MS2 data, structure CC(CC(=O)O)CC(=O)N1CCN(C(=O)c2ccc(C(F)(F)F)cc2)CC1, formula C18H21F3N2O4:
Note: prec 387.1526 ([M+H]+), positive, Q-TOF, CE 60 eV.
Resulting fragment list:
s (above 30% of base peak): [173.022 145.026]
m (5-30%): [242.079]
w (below 5%): [216.063]
CCS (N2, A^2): 193.3
